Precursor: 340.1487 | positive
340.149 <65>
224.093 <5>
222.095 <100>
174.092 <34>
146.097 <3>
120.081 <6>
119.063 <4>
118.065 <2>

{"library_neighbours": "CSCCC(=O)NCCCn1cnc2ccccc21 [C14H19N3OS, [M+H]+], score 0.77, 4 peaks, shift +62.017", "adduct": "[M+H]+", "neutral_mass": "339.1405", "formula": "C19H21N3OS", "smiles": "CSC(C)C(=O)NCc1ccc(Cn2cnc3ccccc32)cc1", "instrument": "Bruker timsTOF Pro 2", "collision_energy": "20 eV", "ccs": "184.1"}
